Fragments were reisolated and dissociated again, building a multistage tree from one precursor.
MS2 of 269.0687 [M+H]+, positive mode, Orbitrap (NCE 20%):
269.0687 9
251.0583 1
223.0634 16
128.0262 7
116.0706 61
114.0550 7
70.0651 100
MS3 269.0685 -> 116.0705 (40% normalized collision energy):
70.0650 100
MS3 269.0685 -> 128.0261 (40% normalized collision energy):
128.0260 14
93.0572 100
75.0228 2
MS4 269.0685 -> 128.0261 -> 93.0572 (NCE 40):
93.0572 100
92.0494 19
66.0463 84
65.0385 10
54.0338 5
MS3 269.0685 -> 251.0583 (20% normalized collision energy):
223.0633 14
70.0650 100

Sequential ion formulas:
C12H14ClN2O3+ -(C7H4ClNO)-> C5H10NO2+
C12H14ClN2O3+ -(C6H7NO3)-> C6H7ClN+ -(Cl)-> C6H7N+
C12H14ClN2O3+ -(H2O)-> C12H12ClN2O2+
1. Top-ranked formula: C12H13ClN2O3
2. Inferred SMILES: O=C(O)C1CCCN1C(=O)Nc1cccc(Cl)c1
